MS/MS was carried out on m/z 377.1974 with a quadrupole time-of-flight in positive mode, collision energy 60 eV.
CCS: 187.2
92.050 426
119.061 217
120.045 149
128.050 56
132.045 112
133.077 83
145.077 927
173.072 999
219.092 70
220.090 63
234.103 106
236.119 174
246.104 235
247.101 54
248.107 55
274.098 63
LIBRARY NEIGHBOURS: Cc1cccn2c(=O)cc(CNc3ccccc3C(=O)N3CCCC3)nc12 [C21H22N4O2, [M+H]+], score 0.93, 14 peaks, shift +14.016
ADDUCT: [M+H]+
NEUTRAL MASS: 376.1899
CANDIDATE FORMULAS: C22H24N4O2 (+0.5 ppm), C11H27ClF2N8O2 (-3.3 ppm), C16H26F2N4O4 (-5.6 ppm), C18H20N10 (+7.7 ppm); 69 CHNOPSFCl formulas within 10 ppm
FORMULA: C22H24N4O2
FRAGMENTS: 246.104 C16H12N3+; 173.072 C10H9N2O+; 145.077 C9H9N2+; 119.061 C7H7N2+; 92.050 C6H6N+
GROUPS: amide, aniline nitrogen, benzene ring, pyridine, piperidine, pyrimidine
SMILES: Cc1cccn2c(=O)cc(CNc3ccccc3C(=O)N3CCCCC3)nc12
